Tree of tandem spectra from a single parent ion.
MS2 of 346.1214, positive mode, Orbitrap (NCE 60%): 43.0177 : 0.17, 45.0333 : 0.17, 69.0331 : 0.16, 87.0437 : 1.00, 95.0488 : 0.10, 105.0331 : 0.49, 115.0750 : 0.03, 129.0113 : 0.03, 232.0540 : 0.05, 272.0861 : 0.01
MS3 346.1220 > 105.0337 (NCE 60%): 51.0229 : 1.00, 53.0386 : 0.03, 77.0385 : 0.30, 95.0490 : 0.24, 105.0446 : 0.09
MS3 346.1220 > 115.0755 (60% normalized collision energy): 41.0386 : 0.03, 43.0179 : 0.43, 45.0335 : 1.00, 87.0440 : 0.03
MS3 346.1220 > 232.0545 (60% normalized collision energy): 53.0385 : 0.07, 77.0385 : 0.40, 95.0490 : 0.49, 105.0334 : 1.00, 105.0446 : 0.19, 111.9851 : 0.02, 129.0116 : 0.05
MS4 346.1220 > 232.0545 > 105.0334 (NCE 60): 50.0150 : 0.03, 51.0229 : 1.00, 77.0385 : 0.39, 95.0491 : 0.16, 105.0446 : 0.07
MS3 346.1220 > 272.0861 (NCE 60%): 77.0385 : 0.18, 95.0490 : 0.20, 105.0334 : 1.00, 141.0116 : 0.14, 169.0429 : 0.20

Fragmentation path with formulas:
C17H20N3O3S+ -(C10H15N3O2S)-> C7H5O+
C17H20N3O3S+ -(C11H9N3OS)-> C6H11O2+
C17H20N3O3S+ -(C6H10O2)-> C11H10N3OS+ -(C4H5N3S)-> C7H5O+
C17H20N3O3S+ -(C3H6O2)-> C14H14N3OS+
1. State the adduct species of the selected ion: [M+H]+
2. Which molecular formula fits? C17H19N3O3S
3. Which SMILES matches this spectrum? CCOC(=O)CCCSc1ccc(NC(=O)c2ccccc2)nn1
